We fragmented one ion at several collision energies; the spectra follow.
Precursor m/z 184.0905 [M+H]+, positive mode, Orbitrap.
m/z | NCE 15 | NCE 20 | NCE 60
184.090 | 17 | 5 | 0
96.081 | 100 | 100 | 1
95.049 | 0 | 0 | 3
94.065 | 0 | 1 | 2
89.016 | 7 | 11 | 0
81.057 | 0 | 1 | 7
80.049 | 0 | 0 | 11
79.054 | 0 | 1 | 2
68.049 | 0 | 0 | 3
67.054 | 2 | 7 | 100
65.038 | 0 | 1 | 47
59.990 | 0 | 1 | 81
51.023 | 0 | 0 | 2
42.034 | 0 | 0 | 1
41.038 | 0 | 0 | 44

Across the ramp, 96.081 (C6H10N+) is the base peak at the low end and 67.054 (C5H7+) at the high end.
{"formula": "C8H13N3S", "smiles": "C#CC(C)(C)N1CNC(=S)NC1"}
